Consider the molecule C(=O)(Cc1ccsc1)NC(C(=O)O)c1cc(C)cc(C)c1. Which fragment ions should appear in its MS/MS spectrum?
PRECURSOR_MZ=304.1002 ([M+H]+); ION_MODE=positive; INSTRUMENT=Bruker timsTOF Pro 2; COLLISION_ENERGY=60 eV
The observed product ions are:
above 30% of base peak: 91.055 / 97.011 / 107.086
5-30%: 79.055 / 105.070 / 115.055 / 117.071 / 134.097 / 135.081
below 5%: 65.039 / 77.039 / 198.050
CCS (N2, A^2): 246.3
